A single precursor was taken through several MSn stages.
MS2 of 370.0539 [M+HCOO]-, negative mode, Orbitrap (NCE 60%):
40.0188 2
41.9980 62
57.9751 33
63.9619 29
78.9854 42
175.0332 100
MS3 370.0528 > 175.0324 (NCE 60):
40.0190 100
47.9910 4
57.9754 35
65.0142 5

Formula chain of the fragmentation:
C14H16N3O5S2- -(C5H9NO5S)-> C9H7N2S-
Chemical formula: C13H15N3O3S2
Inferred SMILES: CS(=O)(=O)CCNC(=O)Nc1cc(-c2ccccc2)ns1
